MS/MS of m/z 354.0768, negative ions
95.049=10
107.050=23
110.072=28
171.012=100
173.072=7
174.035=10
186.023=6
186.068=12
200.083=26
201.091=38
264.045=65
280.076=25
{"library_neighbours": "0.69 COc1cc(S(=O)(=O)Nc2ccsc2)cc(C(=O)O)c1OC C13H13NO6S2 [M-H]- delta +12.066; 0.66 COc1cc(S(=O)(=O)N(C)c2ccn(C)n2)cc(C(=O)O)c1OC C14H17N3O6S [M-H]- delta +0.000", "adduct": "[M-H]-", "neutral_mass": "355.0838", "candidate_formulas": "C14H17N3O6S (+0.8 ppm), C22H13NO4 (-1.1 ppm), C10H19ClN5O5P (+8.0 ppm); 111 CHNOPSFCl formulas within 10 ppm", "formula": "C14H17N3O6S", "fragments": "280.076 C12H14N3O3S-; 264.045 C11H10N3O3S-; 186.023 C7H8NO3S-; 171.012 C7H7O3S-; 110.072 C5H8N3-; 107.050 C7H7O-", "smiles": "COc1cc(S(=O)(=O)Nc2cc(C)n(C)n2)cc(C(=O)O)c1OC", "name": "5-[(1,5-dimethyl-1H-pyrazol-3-yl)sulfamoyl]-2,3-dimethoxybenzoic acid", "instrument": "Bruker timsTOF Pro 2", "collision_energy": "40 eV", "ccs": "173.0"}
